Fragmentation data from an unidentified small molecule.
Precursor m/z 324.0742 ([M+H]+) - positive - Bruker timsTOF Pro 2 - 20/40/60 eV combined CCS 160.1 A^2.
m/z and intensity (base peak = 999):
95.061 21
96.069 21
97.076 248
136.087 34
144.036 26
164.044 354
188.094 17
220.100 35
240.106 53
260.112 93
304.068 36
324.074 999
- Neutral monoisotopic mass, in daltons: 323.0664
- Which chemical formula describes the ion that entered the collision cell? C10H13F3N5O2S+
- Fragment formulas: 304.068 C10H12F2N5O2S+, 164.044 C5H5F3N3+, 97.076 C5H9N2+
- Any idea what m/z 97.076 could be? C5H9N2+
- Neutral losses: FH (hydrogen fluoride) to 304.068
- Based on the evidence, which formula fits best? C10H12F3N5O2S
- IHD? 6
- Which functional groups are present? sulfonamide; pyrazole; trifluoromethyl
- Structure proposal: Cc1cnn(C)c1S(=O)(=O)Nc1cn(C)nc1C(F)(F)F
